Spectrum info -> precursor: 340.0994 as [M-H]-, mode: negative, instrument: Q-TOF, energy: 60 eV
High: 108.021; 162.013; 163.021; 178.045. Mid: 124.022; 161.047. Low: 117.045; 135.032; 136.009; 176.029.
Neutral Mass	341.1059
Precursor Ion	C15H14N7OS-
Fragments	178.045 C8H8N3S-; 162.013 C7H4N3S-; 161.047 C7H5N4O-; 135.032 C5H3N4O-
Formula	C15H15N7OS
Rdbe	12
Groups	aniline nitrogen, thiophene, pyrimidine
Smiles	CCc1cc2c(NC(C)c3nnc4c(=O)[nH]ccn34)ncnc2s1
